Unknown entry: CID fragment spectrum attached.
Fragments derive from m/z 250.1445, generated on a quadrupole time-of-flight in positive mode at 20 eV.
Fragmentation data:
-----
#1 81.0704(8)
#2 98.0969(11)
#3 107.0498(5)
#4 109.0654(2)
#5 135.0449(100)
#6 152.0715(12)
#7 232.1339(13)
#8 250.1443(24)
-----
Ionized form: [M+H]+. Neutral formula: C14H19NO3. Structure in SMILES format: COc1cccc(C(=O)NC2CCCC2CO)c1.
